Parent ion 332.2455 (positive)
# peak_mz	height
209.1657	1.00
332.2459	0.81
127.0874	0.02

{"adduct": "[M+H]+", "candidate_formulas": "C15H30FN5O2 (-0.4 ppm), C18H29N5O (+3.1 ppm), C17H33NO5 (+7.1 ppm); 8 CHNOPSFCl formulas within 10 ppm", "formula": "C18H29N5O", "fragments": "209.1657 C12H21N2O+", "rdbe": "7", "smiles": "C1CCC(CNC(=O)N(C)Cc2cnccn2)N1C1CCCCC1", "name": "3-[(1-cyclohexylpyrrolidin-2-yl)methyl]-1-methyl-1-[(pyrazin-2-yl)methyl]urea", "instrument": "Bruker timsTOF Pro 2", "collision_energy": "20 eV", "ccs": "180.8"}
